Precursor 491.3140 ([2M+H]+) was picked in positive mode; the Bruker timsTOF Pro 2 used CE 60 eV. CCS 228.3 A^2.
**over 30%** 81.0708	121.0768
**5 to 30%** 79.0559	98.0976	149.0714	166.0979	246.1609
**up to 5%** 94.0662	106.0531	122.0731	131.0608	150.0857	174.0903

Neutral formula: C14H19N3O. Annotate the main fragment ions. 149.0714 C8H9N2O+, 121.0768 C7H9N2+, 81.0708 C6H9+. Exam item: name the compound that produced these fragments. N-{bicyclo[3.1.0]hexan-3-yl}-4,5,6,7-tetrahydro-1H-indazole-6-carboxamide. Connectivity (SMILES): c1n[nH]c2c1CCC(C(=O)NC1CC3CC3C1)C2.
